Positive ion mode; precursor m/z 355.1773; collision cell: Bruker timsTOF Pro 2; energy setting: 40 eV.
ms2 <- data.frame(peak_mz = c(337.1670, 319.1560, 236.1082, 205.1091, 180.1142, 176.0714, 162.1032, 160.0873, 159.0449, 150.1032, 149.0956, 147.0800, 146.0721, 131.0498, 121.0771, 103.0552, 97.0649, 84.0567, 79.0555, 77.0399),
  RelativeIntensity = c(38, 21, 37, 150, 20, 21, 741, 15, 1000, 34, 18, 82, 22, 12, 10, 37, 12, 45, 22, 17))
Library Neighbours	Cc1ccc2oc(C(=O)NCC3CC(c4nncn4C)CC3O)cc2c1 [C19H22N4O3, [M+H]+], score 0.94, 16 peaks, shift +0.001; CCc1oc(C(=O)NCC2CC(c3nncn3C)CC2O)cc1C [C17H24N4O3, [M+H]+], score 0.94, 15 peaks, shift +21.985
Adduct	[M+H]+
Formula	C19H22N4O3
Smiles	c12ccccc1c(C)c(C(=O)NCC1CC(c3nncn3C)CC1O)o2
